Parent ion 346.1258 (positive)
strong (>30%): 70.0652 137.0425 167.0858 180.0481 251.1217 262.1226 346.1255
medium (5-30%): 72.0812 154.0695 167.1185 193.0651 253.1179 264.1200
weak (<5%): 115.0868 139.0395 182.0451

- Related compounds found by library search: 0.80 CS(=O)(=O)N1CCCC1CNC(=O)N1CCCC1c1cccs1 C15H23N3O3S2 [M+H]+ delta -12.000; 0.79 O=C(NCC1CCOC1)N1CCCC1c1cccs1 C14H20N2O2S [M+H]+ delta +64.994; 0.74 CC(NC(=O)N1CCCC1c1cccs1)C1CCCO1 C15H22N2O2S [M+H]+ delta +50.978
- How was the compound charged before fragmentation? [M+H]+
- Elemental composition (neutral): C14H23N3O3S2
- Label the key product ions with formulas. 262.1226 C10H20N3O3S+, 251.1217 C13H19N2OS+, 180.0481 C9H10NOS+, 137.0425 C8H9S+, 70.0652 C4H8N+
- From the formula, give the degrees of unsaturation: 5
- Structure, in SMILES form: CC(C)(CNC(=O)N1CCCC1c1cccs1)NS(C)(=O)=O
- MS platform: Bruker timsTOF Pro 2
- Which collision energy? 20 eV
- CCS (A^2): 170.2
